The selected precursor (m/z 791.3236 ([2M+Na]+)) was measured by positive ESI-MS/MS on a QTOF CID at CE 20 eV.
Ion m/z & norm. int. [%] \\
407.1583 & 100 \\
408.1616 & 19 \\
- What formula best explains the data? C21H24N2O5
- Precursor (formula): C42H48N4NaO10+
- Top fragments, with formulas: 407.1583 C21H24N2NaO5+
